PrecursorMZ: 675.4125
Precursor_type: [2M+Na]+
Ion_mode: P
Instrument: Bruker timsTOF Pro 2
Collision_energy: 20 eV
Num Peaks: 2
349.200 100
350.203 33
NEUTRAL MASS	326.2107
FORMULA	C19H26N4O
FRAGMENTS	349.200 C19H26N4NaO+
